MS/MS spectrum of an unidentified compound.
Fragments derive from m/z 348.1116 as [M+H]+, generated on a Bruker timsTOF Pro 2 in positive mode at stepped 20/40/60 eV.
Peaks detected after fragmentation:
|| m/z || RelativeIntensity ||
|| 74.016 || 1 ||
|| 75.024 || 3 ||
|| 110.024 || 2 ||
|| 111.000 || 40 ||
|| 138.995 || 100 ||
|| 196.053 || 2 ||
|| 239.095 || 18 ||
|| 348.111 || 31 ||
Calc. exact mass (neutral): 347.1037
What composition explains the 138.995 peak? C7H4ClO+
Assigned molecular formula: C17H18ClN3O3
Structural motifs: amide; benzene ring; aryl chloride
Molecular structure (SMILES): C(C(=O)N1CCCN(C(=O)c2ccc(Cl)cc2)CC1)c1ccon1
Annotated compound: 1-[4-(4-chlorobenzoyl)-1,4-diazepan-1-yl]-2-(1,2-oxazol-3-yl)ethan-1-one
